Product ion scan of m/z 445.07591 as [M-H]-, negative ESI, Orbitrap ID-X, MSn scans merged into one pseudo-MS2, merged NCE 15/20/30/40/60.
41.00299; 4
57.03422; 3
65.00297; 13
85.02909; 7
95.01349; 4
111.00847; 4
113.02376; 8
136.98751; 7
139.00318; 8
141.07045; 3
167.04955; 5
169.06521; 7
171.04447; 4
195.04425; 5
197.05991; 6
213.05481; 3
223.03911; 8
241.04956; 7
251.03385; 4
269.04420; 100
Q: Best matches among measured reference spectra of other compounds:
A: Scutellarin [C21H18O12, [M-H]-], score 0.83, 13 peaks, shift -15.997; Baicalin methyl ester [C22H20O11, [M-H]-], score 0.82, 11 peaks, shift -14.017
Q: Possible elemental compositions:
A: C10H17ClF6N8OS (-1.5 ppm), C15H16F6N4O3S (-3.5 ppm), C21H18O11 (-3.9 ppm); 185 CHNOPSFCl formulas within 5 ppm
Q: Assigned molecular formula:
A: C21H18O11
Q: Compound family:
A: Phenylpropanoids and polyketides > Flavonoids > Flavonoid glycosides
Q: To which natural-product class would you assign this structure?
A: Shikimates and Phenylpropanoids; Flavonoids
Q: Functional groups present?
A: carboxylic acid; phenol; alcohol; glycoside; benzene ring
Q: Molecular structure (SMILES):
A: O=C(O)C1OC(Oc2cc3oc(-c4ccccc4)cc(=O)c3c(O)c2O)C(O)C(O)C1O
Q: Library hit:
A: Baicalin
